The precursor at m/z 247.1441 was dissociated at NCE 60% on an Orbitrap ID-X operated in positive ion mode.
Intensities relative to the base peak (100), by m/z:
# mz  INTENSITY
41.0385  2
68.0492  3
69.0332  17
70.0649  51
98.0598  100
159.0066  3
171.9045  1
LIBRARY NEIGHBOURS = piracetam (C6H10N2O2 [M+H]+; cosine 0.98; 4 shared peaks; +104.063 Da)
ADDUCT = [M+H]+
FORMULA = C14H18N2O2
FRAGMENTS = 98.0598 C5H8NO+; 70.0649 C4H8N+; 69.0332 C4H5O+
CLASS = Amino acids, peptides, and analogues
GROUPS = amide, lactam, benzene ring
SMILES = Cc1cccc(C)c1NC(=O)CN1CCCC1=O
NAME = Nefiracetam
